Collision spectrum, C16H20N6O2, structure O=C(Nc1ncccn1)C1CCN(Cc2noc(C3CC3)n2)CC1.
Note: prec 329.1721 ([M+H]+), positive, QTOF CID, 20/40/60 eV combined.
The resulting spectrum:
219.1247;1.00 [C11H15N4O+],124.0762;0.47 [C7H10NO+],96.0815;0.44 [C6H10N+],234.1243;0.40 [C12H16N3O2+],329.1728;0.19 [C16H21N6O2+],112.0762;0.11 [C6H10NO+],108.0563;0.11 [C5H6N3+],94.0660;0.05 [C6H8N+],176.0826;0.05 [C9H10N3O+],95.0735;0.03 [C6H9N+],166.0982;0.03 [C8H12N3O+],188.0822;0.03 [C10H10N3O+]
CCS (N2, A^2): 182.0
